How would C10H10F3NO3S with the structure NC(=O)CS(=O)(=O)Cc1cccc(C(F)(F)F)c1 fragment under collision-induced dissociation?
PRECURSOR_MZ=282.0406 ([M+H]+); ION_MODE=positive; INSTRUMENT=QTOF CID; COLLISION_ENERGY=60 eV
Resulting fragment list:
Major (> 30 %): m/z 109.045
Moderate (5–30 %): m/z 159.043 [C8H6F3+]	119.029 [C8H4F+]	99.023	89.039 [C7H5+]
Minor (≤ 5 %): m/z 139.035 [C8H5F2+]	147.037	147.041 [C7H6F3+]	158.032	140.039	83.030	140.044	114.029
